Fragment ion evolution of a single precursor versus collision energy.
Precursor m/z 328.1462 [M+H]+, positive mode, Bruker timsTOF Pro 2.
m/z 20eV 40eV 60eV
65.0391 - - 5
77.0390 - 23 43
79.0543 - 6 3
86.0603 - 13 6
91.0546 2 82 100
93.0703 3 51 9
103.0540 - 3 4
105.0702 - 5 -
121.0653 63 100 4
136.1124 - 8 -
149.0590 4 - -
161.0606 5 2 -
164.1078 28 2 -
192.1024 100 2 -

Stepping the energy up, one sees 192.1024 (C11H14NO2+) lose its lead to 91.0546 (C7H7+).
1. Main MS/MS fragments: 192.1024 C11H14NO2+; 121.0653 C8H9O+; 93.0703 C7H9+; 91.0546 C7H7+; 86.0603 C4H8NO+; 77.0390 C6H5+
2. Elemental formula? C18H18FN3O2
3. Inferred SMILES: N#Cc1c(F)cccc1NCc1cccc(OCC(=O)N(C)C)c1
4. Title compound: 2-(3-{[(2-cyano-3-fluorophenyl)amino]methyl}phenoxy)-N,N-dimethylacetamide
